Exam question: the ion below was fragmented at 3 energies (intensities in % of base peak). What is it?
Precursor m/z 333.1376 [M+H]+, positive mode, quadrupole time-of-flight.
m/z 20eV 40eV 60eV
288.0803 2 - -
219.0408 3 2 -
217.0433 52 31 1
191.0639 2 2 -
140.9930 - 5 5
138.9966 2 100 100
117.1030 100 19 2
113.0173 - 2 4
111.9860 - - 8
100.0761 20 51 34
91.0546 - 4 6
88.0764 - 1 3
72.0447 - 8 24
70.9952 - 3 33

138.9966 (C5H3N2OS+) becomes the base peak at high energy, while 117.1030 (C5H13N2O+) holds that role at low energy.
Which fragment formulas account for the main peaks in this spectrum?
217.0433 C11H9N2OS+, 138.9966 C5H3N2OS+, 117.1030 C5H13N2O+, 100.0761 C5H10NO+, 72.0447 C3H6NO+
Which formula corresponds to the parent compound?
C16H20N4O2S
Structure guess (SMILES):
CN(C)C(=O)CCNC(=O)Nc1nc(Cc2ccccc2)cs1
